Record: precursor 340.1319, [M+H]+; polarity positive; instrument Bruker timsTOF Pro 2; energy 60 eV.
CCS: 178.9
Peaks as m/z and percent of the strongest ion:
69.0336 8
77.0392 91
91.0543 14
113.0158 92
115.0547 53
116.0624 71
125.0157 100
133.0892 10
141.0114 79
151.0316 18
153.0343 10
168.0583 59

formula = C17H22ClNO4
name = rac-2-(4-chlorophenyl)-2-{[(2R,3S)-2-ethyloxolan-3-yl]formamido}butanoic acid
smiles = CCC1OCCC1C(=O)NC(CC)(C(=O)O)c1ccc(Cl)cc1
